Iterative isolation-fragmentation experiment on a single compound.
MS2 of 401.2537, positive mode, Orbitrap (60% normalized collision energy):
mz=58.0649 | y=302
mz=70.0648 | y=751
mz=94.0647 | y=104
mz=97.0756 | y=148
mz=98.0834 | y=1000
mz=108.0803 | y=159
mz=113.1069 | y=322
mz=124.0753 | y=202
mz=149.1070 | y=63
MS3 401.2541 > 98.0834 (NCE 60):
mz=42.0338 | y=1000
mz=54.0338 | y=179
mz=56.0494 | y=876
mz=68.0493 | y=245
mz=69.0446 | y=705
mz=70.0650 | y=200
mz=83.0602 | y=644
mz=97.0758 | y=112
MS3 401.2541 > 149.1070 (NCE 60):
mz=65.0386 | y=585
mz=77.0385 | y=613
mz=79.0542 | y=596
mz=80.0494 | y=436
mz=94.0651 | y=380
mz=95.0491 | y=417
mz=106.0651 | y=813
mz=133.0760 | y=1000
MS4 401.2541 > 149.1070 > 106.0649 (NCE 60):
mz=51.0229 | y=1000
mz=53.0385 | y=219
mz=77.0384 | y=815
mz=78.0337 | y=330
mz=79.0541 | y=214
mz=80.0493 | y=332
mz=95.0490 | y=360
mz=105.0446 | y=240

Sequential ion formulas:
C22H33N4O3+ -(C17H23N2O3)-> C5H10N2+
C22H33N4O3+ -(C13H20N2O3)-> C9H13N2+ -(C2H5N)-> C7H8N+
adduct	[M+H]+
formula	C22H32N4O3
smiles	n1oc2c(c1C(=O)N1CCC(OCC#CCN3CCN(C)CC3)CC1)CCCC2
